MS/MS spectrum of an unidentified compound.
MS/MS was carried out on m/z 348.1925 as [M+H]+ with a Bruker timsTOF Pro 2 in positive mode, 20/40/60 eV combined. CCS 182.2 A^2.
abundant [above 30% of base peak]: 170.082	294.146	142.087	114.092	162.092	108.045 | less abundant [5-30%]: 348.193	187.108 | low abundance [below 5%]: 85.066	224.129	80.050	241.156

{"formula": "C18H25N3O4", "smiles": "O=C(CN1CCCCC(O)C1=O)NCc1ccc(OCC2CC2)nc1", "name": "N-{[6-(cyclopropylmethoxy)pyridin-3-yl]methyl}-2-(3-hydroxy-2-oxoazepan-1-yl)acetamide"}
